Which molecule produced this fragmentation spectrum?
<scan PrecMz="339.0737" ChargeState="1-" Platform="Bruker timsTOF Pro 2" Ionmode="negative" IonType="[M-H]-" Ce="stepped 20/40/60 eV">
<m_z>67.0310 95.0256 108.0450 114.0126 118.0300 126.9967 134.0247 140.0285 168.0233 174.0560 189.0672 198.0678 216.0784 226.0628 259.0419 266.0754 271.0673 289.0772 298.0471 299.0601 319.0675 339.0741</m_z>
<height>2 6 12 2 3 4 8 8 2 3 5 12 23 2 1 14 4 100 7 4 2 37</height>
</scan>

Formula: C14H14F2N4O2S
Smiles: Cc1nsc(NC2CCN(c3ccccc3OC(F)F)C2=O)n1
